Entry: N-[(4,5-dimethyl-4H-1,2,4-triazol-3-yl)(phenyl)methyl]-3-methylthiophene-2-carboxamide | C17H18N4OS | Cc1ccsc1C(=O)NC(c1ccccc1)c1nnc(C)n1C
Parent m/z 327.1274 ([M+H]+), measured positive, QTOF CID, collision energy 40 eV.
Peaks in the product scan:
strong [30-100%]: [125.0060	186.1031]
medium [5-30%]: [98.0716	117.0576	145.0765]
weak [0-5%]: [97.0111	116.0495]
CCS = 178.7
